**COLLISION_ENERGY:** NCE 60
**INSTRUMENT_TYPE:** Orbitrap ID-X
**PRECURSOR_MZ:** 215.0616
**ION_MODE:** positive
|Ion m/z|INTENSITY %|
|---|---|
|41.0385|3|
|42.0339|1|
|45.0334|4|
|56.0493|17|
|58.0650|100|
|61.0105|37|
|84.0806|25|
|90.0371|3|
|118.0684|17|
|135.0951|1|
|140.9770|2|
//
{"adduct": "[M+H]+", "formula": "C5H15N2O3PS", "smiles": "NCCCNCCSP(=O)(O)O", "name": "amifostine"}
